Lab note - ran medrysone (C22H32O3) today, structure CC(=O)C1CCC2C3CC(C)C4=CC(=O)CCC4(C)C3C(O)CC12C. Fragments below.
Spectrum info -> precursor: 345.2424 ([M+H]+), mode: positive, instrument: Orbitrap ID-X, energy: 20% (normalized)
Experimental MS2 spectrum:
345.2418,999 | 327.2315,729 | 135.0799,594 |
309.2207,408 | 97.0643,373 | 137.0956,293 |
85.0643,260 | 285.2210,190 | 177.1271,105 |
189.1270,100 | 267.2102,91 | 269.1891,88 |
243.1737,87
